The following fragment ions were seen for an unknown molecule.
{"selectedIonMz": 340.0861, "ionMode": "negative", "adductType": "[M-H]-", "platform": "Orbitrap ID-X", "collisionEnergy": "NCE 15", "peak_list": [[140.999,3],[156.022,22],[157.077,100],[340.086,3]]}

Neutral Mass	341.0931
Fragments	157.077 C10H9N2-; 156.022 C7H7ClNO-
Formula	C18H16ClN3O2
Rdbe	12
Smiles	COc1ccc(Cl)cc1NC(=O)Nc1cc(C)nc2ccccc12
